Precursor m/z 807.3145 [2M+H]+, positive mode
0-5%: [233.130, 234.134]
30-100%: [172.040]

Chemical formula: C23H21N3O4. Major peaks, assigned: 233.130 C13H17N2O2+, 172.040 C10H6NO2+. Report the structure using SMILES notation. O=C1COCC(CC2CN(C(=O)c3c[nH]c(=O)c4ccccc34)c3ccccc32)N1. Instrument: Bruker timsTOF Pro 2. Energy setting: 60 eV. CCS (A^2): 270.8.
